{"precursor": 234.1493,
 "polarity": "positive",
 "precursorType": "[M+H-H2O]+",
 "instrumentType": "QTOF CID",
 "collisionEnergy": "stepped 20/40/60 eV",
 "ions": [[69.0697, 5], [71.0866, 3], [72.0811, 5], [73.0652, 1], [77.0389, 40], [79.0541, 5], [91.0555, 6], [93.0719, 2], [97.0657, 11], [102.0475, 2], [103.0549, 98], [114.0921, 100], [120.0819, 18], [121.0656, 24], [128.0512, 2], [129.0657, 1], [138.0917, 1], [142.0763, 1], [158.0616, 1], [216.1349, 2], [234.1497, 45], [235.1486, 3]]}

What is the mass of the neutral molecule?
251.1521
PRECURSOR_FORMULA:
C14H20NO2+
Give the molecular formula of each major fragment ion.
121.0656 C8H9O+, 120.0819 C8H10N+, 114.0921 C6H12NO+, 103.0549 C8H7+, 77.0389 C6H5+
Substructure-indicative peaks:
91.0555 = benzyl/tropylium, 77.0389 = phenyl
Elemental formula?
C14H21NO3
Functional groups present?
amide; alcohol; benzene ring
Proposed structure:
c1cccc(C(CO)NC(=O)CC(O)C(C)C)c1
